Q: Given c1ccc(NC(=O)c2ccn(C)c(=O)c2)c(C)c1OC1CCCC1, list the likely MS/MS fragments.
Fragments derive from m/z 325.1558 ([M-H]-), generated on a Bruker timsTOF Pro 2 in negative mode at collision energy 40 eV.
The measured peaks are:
[
• ion 78.0353: 5.0
• ion 80.0496: 10.2
• ion 108.0451: 11.3
• ion 108.0522: 5.5
• ion 148.0401: 100.0
• ion 240.0830: 3.1
• ion 241.0608: 11.9
• ion 241.0643: 5.2
]
Collision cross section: 189.5
